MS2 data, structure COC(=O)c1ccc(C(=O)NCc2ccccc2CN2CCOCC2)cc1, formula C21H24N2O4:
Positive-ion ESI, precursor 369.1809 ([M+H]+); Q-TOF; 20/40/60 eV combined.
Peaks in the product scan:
```
* {75.023, 4} <C6H3+>
* {77.039, 4} <C6H5+>
* {103.019, 16} <C7H3O+>
* {105.071, 7} <C8H9+>
* {118.066, 5} <C8H8N+>
* {119.014, 3} <C7H3O2+>
* {120.021, 6} <C7H4O2+>
* {135.045, 28} <C8H7O2+>
* {163.040, 100} <C9H7O3+>
* {190.123, 4} <C12H16NO+>
* {282.113, 8} <C17H16NO3+>
* {369.182, 67} <C21H25N2O4+>
```
CCS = 192.6
